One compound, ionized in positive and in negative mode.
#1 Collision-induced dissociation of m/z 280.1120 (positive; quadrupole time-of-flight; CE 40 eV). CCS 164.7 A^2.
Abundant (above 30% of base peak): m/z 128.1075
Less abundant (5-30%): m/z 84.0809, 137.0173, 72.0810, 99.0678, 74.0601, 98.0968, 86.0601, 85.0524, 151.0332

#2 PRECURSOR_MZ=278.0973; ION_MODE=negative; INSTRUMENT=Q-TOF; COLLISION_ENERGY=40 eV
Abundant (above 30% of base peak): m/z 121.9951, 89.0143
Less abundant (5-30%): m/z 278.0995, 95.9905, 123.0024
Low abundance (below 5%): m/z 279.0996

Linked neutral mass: 279.1047 from 280.1120 as [M+H]+; 279.1046 from 278.0973 as [M-H]-
Formula: C13H17N3O2S
Fragments: from the [M+H]+ precursor, 137.0173 C6H5N2S+, 128.1075 C7H14NO+, 99.0678 C5H9NO+, 84.0809 C5H10N+, 72.0810 C4H10N+
Smiles: CCC1CN(CC(=O)Nc2sccc2C#N)CCO1
Name: N-(3-cyanothiophen-2-yl)-2-(2-ethylmorpholin-4-yl)acetamide
